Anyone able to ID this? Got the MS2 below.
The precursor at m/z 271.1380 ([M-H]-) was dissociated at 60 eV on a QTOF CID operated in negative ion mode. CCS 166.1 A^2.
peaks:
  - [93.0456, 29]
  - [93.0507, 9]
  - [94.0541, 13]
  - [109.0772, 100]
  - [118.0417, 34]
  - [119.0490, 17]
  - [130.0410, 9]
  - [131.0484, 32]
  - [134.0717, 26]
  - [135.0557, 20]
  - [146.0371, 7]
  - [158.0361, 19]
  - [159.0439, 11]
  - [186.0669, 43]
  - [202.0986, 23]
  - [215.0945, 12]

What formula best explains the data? C12H18F2N4O
Structure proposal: CC(C)c1cc(C(=O)NC2CNCCC2(F)F)n[nH]1
